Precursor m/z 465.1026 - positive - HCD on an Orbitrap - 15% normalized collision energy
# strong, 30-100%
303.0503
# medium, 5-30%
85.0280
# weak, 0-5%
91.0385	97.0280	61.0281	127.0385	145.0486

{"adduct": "[M+H]+", "neutral_mass": "464.0955", "precursor_ion": "C21H21O12+", "fragments": "303.0503 C15H11O7+, 97.0280 C5H5O2+, 91.0385 C3H7O3+, 85.0280 C4H5O2+", "neutral_losses": "C6H10O5 (an anhydrohexose) to 303.0503", "formula": "C21H20O12", "rdbe": "12", "class": "Flavonoids / Flavonoid glycosides", "np_class": "Shikimates and Phenylpropanoids / Flavonoids", "groups": "phenol, alcohol, glycoside, benzene ring", "smiles": "O=c1c(OC2OC(CO)C(O)C(O)C2O)c(-c2ccc(O)c(O)c2)oc2cc(O)cc(O)c12"}
